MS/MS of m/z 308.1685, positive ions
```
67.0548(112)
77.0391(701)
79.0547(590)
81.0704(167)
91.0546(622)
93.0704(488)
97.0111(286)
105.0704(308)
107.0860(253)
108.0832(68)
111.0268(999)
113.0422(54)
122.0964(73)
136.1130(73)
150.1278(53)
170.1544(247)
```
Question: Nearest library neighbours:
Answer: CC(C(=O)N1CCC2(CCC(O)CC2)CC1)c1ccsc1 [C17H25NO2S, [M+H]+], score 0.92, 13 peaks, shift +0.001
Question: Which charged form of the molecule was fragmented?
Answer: [M+H]+
Question: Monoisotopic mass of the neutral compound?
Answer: 307.1606
Question: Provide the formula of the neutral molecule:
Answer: C17H25NO2S
Question: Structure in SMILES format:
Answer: Cc1sccc1CC(=O)N1CCC2(CCC(O)CC2)CC1
Question: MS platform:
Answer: Bruker timsTOF Pro 2
Question: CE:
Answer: 60 eV
Question: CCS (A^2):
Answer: 177.7
